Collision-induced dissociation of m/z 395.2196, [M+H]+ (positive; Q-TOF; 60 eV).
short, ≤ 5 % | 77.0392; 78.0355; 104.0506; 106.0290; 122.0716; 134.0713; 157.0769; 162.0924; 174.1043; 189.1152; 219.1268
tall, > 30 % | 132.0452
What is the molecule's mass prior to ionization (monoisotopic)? 394.2117
Can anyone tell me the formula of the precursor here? C21H27N6O2+
Formula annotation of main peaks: 134.0713 C7H8N3+, 132.0452 C8H6NO+, 104.0506 C7H6N+
Name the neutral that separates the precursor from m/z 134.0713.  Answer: C14H19N3O2
Proposed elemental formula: C21H26N6O2
RDBE: 12
Functional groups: amide; secondary amine; pyridine; pyrrolidine; furan; pyrimidine
Write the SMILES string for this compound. Cc1nc(C(=O)N(C)C)nc(N2CCC(NCc3cc4cnccc4o3)C2)c1C
